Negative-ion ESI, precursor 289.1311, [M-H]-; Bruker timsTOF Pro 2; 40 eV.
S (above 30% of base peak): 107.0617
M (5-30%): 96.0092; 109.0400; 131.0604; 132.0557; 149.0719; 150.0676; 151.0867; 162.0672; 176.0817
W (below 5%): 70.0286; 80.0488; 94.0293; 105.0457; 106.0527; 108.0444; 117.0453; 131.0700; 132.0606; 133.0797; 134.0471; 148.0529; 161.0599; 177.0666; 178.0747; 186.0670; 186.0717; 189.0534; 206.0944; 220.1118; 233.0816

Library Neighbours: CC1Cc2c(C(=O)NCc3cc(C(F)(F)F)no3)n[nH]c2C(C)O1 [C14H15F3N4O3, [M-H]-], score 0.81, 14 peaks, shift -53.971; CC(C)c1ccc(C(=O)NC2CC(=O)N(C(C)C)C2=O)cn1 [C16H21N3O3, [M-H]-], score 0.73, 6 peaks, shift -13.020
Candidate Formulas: C14H18N4O3 (+1.7 ppm), C12H15FN8 (-6.9 ppm), C11H22N4O3S (-9.9 ppm); 18 CHNOPSFCl formulas within 10 ppm
Formula: C14H18N4O3
Precursor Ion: C14H17N4O3-
Fragments: 176.0817 C9H10N3O-; 162.0672 C8H8N3O-; 151.0867 C8H11N2O-; 150.0676 C7H8N3O-; 149.0719 C8H9N2O-; 132.0557 C7H6N3-; 109.0400 C5H5N2O-; 107.0617 C6H7N2-
Groups: amide, pyrazole
Smiles: C(NC(=O)c1n[nH]c2c1CC(C)OC2C)c1cc(C)no1
